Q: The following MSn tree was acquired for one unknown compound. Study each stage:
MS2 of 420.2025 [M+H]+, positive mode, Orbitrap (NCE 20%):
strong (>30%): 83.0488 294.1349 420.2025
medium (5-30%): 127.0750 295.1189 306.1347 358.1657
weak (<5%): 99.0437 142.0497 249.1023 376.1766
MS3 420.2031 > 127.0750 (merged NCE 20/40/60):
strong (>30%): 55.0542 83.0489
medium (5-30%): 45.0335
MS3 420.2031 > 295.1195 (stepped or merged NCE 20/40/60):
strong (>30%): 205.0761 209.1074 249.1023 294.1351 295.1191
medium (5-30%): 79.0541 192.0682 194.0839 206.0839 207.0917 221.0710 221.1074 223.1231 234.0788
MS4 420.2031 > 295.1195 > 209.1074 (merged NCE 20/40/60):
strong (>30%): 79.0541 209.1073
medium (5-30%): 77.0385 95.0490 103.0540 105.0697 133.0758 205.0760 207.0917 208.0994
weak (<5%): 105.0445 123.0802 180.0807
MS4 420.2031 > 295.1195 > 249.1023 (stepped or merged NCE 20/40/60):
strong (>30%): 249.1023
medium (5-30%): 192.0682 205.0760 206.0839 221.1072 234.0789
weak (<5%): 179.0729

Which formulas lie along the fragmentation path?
C23H26N5O3+ -(C16H15N5O)-> C7H11O2+
C23H26N5O3+ -(C7H11NO)-> C16H15N4O2+ -(H2N2O)-> C16H13N2O+
1. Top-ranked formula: C23H25N5O3
2. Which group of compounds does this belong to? Azoles
3. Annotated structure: C1CC2(CCN1C(=O)c1nnn(-c3ccc(CC)cc3)c1-c1cccnc1)OCCO2
